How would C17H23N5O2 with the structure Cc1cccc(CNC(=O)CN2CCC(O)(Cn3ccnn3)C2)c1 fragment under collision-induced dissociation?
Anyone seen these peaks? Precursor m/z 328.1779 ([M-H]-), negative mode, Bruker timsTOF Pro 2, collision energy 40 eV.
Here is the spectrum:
HIGH (> 30 %): 162.0916. MID (5–30 %): 105.0695 68.0253. LOW (≤ 5 %): 230.0642.
